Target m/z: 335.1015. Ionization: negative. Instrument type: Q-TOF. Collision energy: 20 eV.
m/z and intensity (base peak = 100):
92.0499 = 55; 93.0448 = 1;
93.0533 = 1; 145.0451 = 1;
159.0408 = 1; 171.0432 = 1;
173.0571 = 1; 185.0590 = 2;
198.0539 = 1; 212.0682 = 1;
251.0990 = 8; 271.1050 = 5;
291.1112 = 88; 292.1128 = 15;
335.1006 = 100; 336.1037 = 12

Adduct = [M-H]-
Precursor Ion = C17H14F3N2O2-
Fragments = 291.1112 C16H14F3N2-, 271.1050 C16H13F2N2-, 251.0990 C16H12FN2-, 92.0499 C6H6N-
Neutral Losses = CO2 (carbon dioxide) to 291.1112
Formula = C17H15F3N2O2
Smiles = O=C(O)c1cccnc1CN1CCc2ccc(C(F)(F)F)cc2C1
